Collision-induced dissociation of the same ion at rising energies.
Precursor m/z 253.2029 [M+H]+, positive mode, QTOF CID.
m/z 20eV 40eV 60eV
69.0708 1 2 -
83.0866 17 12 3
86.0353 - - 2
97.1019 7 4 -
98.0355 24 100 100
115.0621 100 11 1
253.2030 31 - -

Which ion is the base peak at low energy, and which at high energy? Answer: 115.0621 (C3H7N4O+) and 98.0355 (C3H4N3O+), respectively.
Question: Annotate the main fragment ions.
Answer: 115.0621 C3H7N4O+; 98.0355 C3H4N3O+; 83.0866 C6H11+
Question: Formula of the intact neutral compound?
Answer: C13H24N4O
Question: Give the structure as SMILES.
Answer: CC(C)CCC1CCCC1NCc1nc(=O)[nH][nH]1
